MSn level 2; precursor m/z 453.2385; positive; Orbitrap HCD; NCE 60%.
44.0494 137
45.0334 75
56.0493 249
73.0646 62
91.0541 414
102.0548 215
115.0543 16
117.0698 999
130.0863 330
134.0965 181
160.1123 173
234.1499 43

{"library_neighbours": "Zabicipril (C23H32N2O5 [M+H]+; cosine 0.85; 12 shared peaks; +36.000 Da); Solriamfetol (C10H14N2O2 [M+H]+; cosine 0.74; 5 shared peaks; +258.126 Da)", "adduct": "[M+H]+", "candidate_formulas": "C26H32N2O5 (+0.2 ppm), C24H34F2N2O2S (+0.7 ppm), C16H30F2N8O5 (+1.1 ppm), C27H28N6O (-2.7 ppm), C19H37FN4O3S2 (+4.7 ppm); 68 CHNOPSFCl formulas within 5 ppm", "formula": "C26H32N2O5", "fragments": "130.0863 C6H12NO2+; 117.0698 C9H9+; 91.0541 C7H7+", "diagnostic_ions": "91.0541 = benzyl/tropylium", "class": "Peptoid-peptide hybrids", "groups": "carboxylic acid, ester, amide, secondary amine, benzene ring", "name": "Delapril", "smiles": "CCOC(=O)C(CCc1ccccc1)NC(C)C(=O)N(CC(=O)O)C1Cc2ccccc2C1"}
